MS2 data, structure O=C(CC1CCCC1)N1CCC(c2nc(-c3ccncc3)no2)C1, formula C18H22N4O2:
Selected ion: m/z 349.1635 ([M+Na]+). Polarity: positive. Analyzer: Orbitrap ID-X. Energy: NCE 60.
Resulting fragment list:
67.0539 [70]
68.0490 [125]
94.0645 [144]
96.0441 [75]
130.0645 [575]
133.0755 [120]
150.1022 [83]
162.1022 [508]
241.0967 [222]
349.1655 [1000]
